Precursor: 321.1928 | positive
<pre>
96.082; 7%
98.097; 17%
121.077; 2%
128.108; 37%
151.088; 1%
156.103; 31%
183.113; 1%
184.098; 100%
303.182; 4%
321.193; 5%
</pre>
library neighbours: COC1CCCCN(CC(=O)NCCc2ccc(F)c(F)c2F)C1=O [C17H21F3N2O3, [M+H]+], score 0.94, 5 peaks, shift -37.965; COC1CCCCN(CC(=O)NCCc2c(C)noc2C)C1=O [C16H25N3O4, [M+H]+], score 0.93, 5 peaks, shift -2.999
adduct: [M+H]+
formula: C16H24N4O3
groups: amide; lactam; methoxy
smiles: COC1CCCCN(CC(=O)NCCc2nccnc2C)C1=O
instrument: Bruker timsTOF Pro 2
collision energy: 20/40/60 eV combined
ccs: 170.5
